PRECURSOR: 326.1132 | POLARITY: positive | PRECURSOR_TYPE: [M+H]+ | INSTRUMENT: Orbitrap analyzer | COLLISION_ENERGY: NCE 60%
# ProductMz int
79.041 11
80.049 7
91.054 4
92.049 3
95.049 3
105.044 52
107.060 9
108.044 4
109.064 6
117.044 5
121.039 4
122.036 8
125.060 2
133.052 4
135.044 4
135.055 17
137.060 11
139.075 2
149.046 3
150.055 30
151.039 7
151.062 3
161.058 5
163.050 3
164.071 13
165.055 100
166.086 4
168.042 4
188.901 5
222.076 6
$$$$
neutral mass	325.1063
precursor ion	C17H16N3O4+
fragments	165.055 C9H9O3+, 164.071 C9H10NO2+, 150.055 C8H8NO2+, 137.060 C8H9O2+, 79.041 C5H5N+
formula	C17H15N3O4
rdbe	12
name	2,4-DIMETHOXY-N-[3-(PYRIDIN-3-YL)-1,2-OXAZOL-5-YL]BENZAMIDE
smiles	N(C(=O)c1ccc(OC)cc1OC)c1cc(-c2cccnc2)no1
